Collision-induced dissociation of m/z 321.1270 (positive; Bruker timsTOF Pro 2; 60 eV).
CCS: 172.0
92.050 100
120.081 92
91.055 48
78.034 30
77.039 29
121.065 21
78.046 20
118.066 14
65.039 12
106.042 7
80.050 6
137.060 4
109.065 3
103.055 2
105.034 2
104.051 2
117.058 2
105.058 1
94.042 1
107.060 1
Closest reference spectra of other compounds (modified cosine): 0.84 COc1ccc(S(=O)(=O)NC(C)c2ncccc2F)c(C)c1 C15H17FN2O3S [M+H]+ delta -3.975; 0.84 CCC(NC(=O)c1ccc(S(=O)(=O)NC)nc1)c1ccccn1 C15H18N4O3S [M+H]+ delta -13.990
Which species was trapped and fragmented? [M+H]+
What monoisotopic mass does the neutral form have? 320.1195
State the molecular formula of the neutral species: C16H20N2O3S
Main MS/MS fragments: 121.065 C8H9O+, 120.081 C8H10N+, 118.066 C8H8N+, 92.050 C6H6N+, 91.055 C7H7+, 78.046 C6H6+, 78.034 C5H4N+, 77.039 C6H5+
Key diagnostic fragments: 77.039 = phenyl
What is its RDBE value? 8
Putative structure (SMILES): CCC(NS(=O)(=O)c1ccc(OC)cc1C)c1ccccn1
